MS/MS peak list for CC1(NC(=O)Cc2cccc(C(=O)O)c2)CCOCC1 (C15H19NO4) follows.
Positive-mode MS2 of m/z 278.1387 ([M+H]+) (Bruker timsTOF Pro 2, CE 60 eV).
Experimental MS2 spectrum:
mz,intensity
77.039,17
78.034,2
79.055,13
81.070,4
89.039,100
91.055,18
106.066,22
107.050,11
116.050,40
117.033,8
133.054,3
134.061,14
135.045,30
162.054,7
Collision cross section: 162.8
